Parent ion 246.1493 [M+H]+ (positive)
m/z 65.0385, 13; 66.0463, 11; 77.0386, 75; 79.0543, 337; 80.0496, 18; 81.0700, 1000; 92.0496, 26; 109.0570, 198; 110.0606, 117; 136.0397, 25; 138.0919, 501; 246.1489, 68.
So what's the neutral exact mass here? 245.1416. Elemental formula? C15H19NO2. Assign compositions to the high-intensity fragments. 138.0919 C8H12NO+, 81.0700 C6H9+, 79.0543 C6H7+. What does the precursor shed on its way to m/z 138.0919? C7H8O. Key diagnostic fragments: 77.0386 = phenyl. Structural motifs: amide, benzene ring. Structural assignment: CCOc1ccccc1NC(=O)C1CC=CCC1. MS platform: Bruker timsTOF Pro 2. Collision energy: stepped 20/40/60 eV. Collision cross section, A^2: 155.1.
